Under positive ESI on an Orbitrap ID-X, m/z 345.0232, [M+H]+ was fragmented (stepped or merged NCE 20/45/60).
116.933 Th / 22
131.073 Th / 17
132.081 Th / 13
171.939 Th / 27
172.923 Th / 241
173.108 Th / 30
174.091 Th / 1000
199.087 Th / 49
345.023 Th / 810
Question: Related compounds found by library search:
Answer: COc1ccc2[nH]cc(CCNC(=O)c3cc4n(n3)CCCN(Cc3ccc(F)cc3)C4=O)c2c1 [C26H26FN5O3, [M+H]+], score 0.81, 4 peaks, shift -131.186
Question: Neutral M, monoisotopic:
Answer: 344.0160
Question: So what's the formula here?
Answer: C16H13BrN2O2
Question: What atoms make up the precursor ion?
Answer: C16H14BrN2O2+
Question: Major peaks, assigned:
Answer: 199.087 C12H11N2O+, 173.108 C11H13N2+, 172.923 C5H2BrO2+
Question: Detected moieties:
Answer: amide, benzene ring, pyridine, furan, aryl bromide
Question: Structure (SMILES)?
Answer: Cc1ccc2nc(C)cc(NC(=O)c3ccc(Br)o3)c2c1
